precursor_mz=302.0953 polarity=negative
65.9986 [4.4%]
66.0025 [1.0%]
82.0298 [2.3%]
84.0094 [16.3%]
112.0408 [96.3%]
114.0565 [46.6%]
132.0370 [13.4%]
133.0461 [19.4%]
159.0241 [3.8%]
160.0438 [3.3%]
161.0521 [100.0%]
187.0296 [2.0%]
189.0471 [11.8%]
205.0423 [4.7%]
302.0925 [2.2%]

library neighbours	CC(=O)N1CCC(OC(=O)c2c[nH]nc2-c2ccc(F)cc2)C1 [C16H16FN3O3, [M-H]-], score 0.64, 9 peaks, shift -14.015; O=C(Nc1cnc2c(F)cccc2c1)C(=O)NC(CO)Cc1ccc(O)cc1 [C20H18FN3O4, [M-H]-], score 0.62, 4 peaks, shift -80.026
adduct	[M-H]-
neutral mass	303.1019
candidate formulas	C7H16ClF2N7O2 (+1.2 ppm), C15H14FN3O3 (+2.2 ppm), C12H18ClF4NO (+4.2 ppm), C8H17N9S2 (-7.4 ppm); 47 CHNOPSFCl formulas within 10 ppm
formula	C15H14FN3O3
fragments	161.0521 C9H6FN2-, 114.0565 C5H8NO2-, 112.0408 C5H6NO2-
smiles	O=C1CCC(COC(=O)c2c[nH]nc2-c2ccc(F)cc2)N1
instrument	Bruker timsTOF Pro 2
collision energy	40 eV
ccs	172.8
